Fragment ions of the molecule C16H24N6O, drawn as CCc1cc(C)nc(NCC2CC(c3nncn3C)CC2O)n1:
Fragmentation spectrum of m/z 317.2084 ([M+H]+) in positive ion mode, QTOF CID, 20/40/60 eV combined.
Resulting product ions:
317.209/1.00 [C16H25N6O+], 162.103/0.79 [C9H12N3+], 150.103/0.49 [C8H12N3+], 299.198/0.46 [C16H23N6+], 147.079/0.17, 146.072/0.13 [C8H8N3+], 138.103/0.13 [C7H12N3+], 84.056/0.12 [C3H6N3+]
CCS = 174.6
